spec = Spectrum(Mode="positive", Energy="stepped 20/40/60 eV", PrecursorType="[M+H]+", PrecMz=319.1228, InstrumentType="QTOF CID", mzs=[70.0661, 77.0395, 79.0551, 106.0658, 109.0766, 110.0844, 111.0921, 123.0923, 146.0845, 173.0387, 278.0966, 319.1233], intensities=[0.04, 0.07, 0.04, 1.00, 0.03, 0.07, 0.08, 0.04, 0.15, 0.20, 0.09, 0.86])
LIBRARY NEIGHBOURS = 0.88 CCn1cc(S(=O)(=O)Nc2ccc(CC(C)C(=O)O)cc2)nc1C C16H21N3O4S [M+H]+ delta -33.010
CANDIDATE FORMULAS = C15H18N4O2S (+1.5 ppm), C12H16F2N4O4 (+4.9 ppm), C14H20ClF5 (-5.8 ppm), C15H15FN4O3 (+8.5 ppm), C8H23N4O5PS (+8.9 ppm); 60 CHNOPSFCl formulas within 10 ppm
FORMULA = C15H18N4O2S
FRAGMENTS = 278.0966 C13H16N3O2S+; 146.0845 C9H10N2+; 111.0921 C6H11N2+; 110.0844 C6H10N2+; 106.0658 C7H8N+; 79.0551 C6H7+; 77.0395 C6H5+
DIAGNOSTIC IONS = 77.0395 = phenyl
RDBE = 9
SMILES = CC(C)c1nc(S(=O)(=O)N(CCC#N)c2ccccc2)c[nH]1
